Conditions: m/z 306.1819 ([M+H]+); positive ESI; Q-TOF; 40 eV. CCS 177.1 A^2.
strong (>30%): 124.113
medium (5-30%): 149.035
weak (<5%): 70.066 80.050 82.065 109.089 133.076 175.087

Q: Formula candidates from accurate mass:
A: C9H23N9OS (0.0 ppm), C16H23N3O3 (+2.2 ppm), C15H28ClNO3 (-3.8 ppm), C13H27N3O3S (-8.8 ppm); 15 CHNOPSFCl formulas within 10 ppm
Q: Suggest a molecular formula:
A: C16H23N3O3
Q: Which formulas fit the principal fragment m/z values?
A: 149.035 C7H5N2O2+; 124.113 C8H14N+
Q: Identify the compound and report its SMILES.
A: COC(=O)c1[nH]c(C)cc1NC(=O)C(C1CC1)N1CCCC1
